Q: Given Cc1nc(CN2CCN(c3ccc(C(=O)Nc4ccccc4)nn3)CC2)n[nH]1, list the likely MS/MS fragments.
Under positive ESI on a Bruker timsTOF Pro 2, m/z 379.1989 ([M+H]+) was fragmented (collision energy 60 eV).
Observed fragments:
    ProductMz    height [%]           ion
       77.039            64         C6H5+
       92.050           100        C6H6N+
       96.056            40       C4H6N3+
      120.047            82
      122.071            45       C6H8N3+
      133.076            42       C8H9N2+
      134.082            35
      241.108            31    C13H13N4O+
CCS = 204.3
